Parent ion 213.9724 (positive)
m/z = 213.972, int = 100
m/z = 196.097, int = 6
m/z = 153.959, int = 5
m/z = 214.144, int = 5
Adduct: [M+H]+
Formula: C8H4ClNO2S
Instrument: Orbitrap ID-X
Collision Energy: NCE 20%
